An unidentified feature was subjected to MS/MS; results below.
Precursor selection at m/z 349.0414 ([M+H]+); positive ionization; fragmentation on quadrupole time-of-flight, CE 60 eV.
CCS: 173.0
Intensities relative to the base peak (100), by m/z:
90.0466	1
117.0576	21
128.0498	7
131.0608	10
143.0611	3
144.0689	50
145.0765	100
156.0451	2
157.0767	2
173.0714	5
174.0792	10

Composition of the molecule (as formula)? C16H13ClN2O3S
Please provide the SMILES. COc1ccc(NS(=O)(=O)c2ccc(Cl)cc2)c2ncccc12
Identify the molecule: 4-chloro-N-(5-methoxyquinolin-8-yl)benzene-1-sulfonamide
